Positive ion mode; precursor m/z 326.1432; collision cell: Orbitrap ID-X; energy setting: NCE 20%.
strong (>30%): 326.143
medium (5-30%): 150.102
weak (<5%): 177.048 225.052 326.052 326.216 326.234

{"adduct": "[M+H]+", "formula": "C17H19N5S", "smiles": "Cc1cc(C)nc(N2CCN(c3nsc4ccccc34)CC2)n1"}
